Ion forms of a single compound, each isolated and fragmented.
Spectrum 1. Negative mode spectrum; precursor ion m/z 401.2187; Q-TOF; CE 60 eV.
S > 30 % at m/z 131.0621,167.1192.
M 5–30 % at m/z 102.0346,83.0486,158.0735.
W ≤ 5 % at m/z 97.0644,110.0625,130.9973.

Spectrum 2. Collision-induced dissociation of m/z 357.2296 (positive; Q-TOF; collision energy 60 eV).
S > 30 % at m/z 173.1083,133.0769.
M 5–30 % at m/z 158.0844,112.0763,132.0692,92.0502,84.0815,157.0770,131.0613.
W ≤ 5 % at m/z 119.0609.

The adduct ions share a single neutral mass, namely 356.2205 from 401.2187 as [M+HCOO]-, 356.2223 from 357.2296 as [M+H]+.
Formula	C20H28N4O2
Fragments	from the [M+HCOO]- precursor, 167.1192 C9H15N2O-; 131.0621 C8H7N2-; 102.0346 C7H4N-; 97.0644 C6H9O-; 83.0486 C5H7O-
Smiles	CCC(=O)N1CCCC(C(=O)NC(C)(C)c2nc3ccccc3n2C)C1
